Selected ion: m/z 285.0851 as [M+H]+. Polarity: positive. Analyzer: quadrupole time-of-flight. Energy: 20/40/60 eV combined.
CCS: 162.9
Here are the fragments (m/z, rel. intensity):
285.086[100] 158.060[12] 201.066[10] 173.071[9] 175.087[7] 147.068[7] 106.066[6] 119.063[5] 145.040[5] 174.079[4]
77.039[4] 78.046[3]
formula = C13H11F3N2O2
smiles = Cc1coc(-c2cccc(NC(=O)CC(F)(F)F)c2)n1
name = 3,3,3-trifluoro-N-[3-(4-methyl-1,3-oxazol-2-yl)phenyl]propanamide
